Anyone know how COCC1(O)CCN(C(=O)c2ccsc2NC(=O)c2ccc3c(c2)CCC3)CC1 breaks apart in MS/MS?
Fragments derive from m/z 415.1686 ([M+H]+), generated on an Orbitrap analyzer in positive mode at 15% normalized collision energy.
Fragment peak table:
**above 30% of base peak** 146.1174 [C7H16NO2+]
**5-30%** 270.0585 [C15H12NO2S+] 128.1069 [C7H14NO+]
**below 5%** 415.1683 [C22H27N2O4S+]
